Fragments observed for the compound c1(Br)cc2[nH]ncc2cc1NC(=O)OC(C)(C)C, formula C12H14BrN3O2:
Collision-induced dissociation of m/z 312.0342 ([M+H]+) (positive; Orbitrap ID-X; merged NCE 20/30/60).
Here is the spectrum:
LARGE, over 30%: 255.9714 [C8H7BrN3O2+], 133.0633 [C7H7N3+]
MEDIUM, 5 to 30%: 211.9816 [C7H7BrN3+], 177.0531 [C8H7N3O2+], 312.0343 [C12H15BrN3O2+], 159.0426 [C8H5N3O+]
SMALL, up to 5%: 237.9610 [C8H5BrN3O+], 176.0453 [C8H6N3O2+]
